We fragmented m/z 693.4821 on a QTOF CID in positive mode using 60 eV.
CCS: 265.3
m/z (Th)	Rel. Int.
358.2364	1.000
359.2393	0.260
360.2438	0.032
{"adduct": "[2M+Na]+", "formula": "C20H33NO3"}
